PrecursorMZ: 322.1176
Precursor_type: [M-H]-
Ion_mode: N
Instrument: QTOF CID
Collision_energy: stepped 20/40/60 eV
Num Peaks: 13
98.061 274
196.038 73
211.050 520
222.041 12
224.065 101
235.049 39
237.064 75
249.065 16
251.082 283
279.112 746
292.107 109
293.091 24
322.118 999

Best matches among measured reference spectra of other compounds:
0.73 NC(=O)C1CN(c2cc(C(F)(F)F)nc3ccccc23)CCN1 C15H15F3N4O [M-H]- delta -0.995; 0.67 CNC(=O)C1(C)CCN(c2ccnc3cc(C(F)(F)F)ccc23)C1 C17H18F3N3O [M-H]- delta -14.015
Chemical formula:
C16H16F3N3O
Which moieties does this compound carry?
amide; benzene ring; pyridine; pyrrolidine; trifluoromethyl
Proposed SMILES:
CC1CN(c2ccnc3cc(C(F)(F)F)ccc23)CC1C(N)=O
